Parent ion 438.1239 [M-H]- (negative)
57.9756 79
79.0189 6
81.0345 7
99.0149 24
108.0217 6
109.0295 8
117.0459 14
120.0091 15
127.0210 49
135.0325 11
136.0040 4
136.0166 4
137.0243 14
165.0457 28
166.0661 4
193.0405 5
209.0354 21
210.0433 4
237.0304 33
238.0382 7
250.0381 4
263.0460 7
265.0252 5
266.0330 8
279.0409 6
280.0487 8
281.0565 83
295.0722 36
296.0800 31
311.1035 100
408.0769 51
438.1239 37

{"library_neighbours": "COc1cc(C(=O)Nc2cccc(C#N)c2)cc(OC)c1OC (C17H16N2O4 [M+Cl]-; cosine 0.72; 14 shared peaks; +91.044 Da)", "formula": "C21H21N5O4S", "fragments": "408.0769 C19H14N5O4S-", "groups": "amide, methoxy, benzene ring", "smiles": "CCc1nnc2sc(-c3ccc(NC(=O)c4cc(OC)c(OC)c(OC)c4)cc3)nn12", "instrument": "Orbitrap ID-X, MSn scans merged into one pseudo-MS2", "collision_energy": "merged NCE 20/40/45/60"}
